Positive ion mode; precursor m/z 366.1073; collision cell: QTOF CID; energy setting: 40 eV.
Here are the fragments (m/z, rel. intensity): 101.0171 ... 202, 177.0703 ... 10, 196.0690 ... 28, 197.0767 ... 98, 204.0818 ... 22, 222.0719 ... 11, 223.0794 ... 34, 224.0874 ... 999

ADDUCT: [M+H]+
FORMULA: C20H16FN3OS
GROUPS: amide, benzene ring, indole, thiazole, aryl fluoride
SMILES: O=C(CCc1c(-c2ccc(F)cc2)[nH]c2ccccc12)Nc1nccs1
